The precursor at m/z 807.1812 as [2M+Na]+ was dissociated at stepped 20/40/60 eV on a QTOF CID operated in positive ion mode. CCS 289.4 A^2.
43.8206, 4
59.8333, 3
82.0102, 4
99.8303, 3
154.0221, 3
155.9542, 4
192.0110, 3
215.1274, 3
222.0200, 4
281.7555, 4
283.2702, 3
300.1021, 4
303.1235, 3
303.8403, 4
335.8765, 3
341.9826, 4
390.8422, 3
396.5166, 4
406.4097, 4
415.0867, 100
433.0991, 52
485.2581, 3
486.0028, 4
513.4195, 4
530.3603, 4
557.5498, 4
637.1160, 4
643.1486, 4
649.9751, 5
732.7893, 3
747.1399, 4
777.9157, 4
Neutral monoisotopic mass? 392.0961. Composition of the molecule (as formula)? C19H21ClN2O3S. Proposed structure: Cc1ccccc1C1CCN(C(=O)c2ccc(S(N)(=O)=O)c(Cl)c2)CC1.
